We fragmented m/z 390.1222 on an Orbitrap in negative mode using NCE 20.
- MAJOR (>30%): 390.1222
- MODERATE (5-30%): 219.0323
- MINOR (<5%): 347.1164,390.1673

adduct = [M-H]-
formula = C19H22ClN3O4
groups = alcohol, methoxy, urea, benzene ring, pyridine, piperidine, aryl chloride
smiles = C(OC)C1(O)CCN(C(=O)Nc2ccnc(Oc3ccccc3Cl)c2)CC1
